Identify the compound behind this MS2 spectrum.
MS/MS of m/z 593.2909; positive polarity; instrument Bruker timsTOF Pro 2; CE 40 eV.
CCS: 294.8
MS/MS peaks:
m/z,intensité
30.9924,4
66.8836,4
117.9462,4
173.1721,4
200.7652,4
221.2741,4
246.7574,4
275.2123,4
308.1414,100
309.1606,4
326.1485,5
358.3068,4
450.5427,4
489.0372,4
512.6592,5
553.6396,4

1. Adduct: [2M+Na]+
2. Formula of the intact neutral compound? C13H23N3O2S
3. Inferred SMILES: CC1CCCCCN1S(=O)(=O)c1cnn(C(C)C)c1
